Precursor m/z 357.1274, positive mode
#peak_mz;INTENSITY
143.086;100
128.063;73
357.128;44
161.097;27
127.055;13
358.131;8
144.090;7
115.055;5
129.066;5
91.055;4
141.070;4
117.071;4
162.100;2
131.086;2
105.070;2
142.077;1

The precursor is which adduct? [M+H]+
Molecular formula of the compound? C19H20N2O3S
What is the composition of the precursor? C19H21N2O3S+
Identify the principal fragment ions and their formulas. 117.071 C9H9+; 115.055 C9H7+; 91.055 C7H7+
Unsaturation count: 11
Substructure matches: sulfone, benzene ring
Report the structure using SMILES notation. CC(C)Cc1ccccc1-c1nc(-c2ccc(S(C)(=O)=O)cc2)no1
So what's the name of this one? 3-(4-methanesulfonylphenyl)-5-[2-(2-methylpropyl)phenyl]-1,2,4-oxadiazole
Instrument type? Bruker timsTOF Pro 2
Collision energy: 20/40/60 eV combined
CCS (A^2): 189.9
